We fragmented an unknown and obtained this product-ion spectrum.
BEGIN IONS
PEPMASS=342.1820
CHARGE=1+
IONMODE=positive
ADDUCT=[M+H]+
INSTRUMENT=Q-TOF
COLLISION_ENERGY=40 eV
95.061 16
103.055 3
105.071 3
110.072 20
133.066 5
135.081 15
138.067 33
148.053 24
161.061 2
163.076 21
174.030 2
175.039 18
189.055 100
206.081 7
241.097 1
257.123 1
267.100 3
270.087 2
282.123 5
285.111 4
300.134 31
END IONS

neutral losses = C3H6 (propene) to 300.134
formula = C19H23N3O3
smiles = N(C(=O)c1oc2c(OC)cccc2c1C)c1c(C)nn(C(C)C)c1C
